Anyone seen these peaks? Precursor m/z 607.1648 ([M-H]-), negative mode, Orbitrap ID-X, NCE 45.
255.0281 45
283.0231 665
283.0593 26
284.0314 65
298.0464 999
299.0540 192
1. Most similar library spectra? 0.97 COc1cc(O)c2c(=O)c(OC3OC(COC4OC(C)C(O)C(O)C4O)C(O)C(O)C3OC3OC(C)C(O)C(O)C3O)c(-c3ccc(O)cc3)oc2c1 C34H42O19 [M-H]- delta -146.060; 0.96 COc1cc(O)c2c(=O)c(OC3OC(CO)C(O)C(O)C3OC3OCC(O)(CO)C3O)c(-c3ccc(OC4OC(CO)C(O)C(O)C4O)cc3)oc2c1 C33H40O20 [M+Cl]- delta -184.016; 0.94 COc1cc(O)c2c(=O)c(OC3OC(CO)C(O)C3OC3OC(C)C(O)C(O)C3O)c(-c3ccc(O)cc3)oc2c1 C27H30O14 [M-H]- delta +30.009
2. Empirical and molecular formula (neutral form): C28H32O15
3. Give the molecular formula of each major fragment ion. 299.0540 C16H11O6-; 298.0464 C16H10O6-; 283.0231 C15H7O6-
4. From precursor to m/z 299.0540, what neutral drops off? C12H20O9
5. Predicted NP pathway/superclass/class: Shikimates and Phenylpropanoids > Flavonoids
6. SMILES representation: COc1ccc(-c2oc3cc(OC4OC(C)C(O)C(O)C4O)cc(O)c3c(=O)c2OC2OC(CO)C(O)C(O)C2O)cc1
7. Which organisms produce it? Asplenium bulbiferum
